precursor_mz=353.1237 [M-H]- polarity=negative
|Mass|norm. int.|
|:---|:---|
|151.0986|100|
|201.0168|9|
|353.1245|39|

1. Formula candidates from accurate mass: C16H17F3N4O2 (+1.7 ppm), C18H26O3S2 (-3.8 ppm), C8H22ClF3N8S (-5.4 ppm); 85 CHNOPSFCl formulas within 10 ppm
2. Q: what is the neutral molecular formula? C16H17F3N4O2
3. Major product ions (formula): 201.0168 C9H4F3O2-; 151.0986 C7H11N4-
4. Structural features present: amide, benzene ring, piperidine, trifluoromethyl
5. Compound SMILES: O=C(Cc1ccc(OC(F)(F)F)cc1)N1CCC(c2nnc[nH]2)CC1
6. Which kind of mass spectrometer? Bruker timsTOF Pro 2
7. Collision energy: 20 eV
8. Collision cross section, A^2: 186.5
